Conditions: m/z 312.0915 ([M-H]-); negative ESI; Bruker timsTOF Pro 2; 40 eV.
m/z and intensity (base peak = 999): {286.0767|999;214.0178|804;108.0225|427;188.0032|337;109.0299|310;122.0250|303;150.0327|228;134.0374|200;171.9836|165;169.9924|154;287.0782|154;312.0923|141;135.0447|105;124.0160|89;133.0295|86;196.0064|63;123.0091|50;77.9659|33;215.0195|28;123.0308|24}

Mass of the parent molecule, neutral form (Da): 313.0984. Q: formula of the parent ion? C14H18NO5S-. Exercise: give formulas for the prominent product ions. 286.0767 C12H16NO5S-, 214.0178 C8H8NO4S-, 188.0032 C6H6NO4S-, 109.0299 C6H5O2-, 108.0225 C6H4O2-. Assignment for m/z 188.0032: C6H6NO4S-. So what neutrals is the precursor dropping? C2H2 (acetylene) to 286.0767. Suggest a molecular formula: C14H19NO5S. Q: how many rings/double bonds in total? 6. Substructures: alcohol, sulfonamide, benzene ring. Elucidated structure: O=S(=O)(NCC1CCCC1O)c1cccc2c1OCCO2.
